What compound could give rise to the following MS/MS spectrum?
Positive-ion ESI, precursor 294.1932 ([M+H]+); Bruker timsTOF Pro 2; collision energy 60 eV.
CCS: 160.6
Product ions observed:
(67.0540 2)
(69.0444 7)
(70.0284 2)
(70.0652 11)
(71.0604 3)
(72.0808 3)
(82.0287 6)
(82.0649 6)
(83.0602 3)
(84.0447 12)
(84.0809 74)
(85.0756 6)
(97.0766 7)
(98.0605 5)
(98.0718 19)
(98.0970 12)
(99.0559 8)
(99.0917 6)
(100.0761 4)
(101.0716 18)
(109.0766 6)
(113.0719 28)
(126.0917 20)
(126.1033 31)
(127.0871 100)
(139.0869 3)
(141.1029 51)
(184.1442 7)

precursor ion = C14H24N5O2+
formula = C14H23N5O2
rdbe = 6
smiles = CC(=O)N1CCCN(C(=O)NC(C)Cn2ccnc2)CC1
name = 4-acetyl-N-[1-(1H-imidazol-1-yl)propan-2-yl]-1,4-diazepane-1-carboxamide
